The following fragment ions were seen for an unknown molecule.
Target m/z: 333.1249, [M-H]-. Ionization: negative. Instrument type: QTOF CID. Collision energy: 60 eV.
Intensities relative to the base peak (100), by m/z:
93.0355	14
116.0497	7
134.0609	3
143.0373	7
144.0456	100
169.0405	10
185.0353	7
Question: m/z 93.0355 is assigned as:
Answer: C6H5O-
Question: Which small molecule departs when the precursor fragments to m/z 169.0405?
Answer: C10H12O2
Question: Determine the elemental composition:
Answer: C20H18N2O3
Question: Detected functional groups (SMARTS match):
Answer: amide, benzene ring, pyridine
Question: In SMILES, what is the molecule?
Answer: CC1(NC(=O)c2c[nH]c(=O)c3ccccc23)CCOc2ccccc21
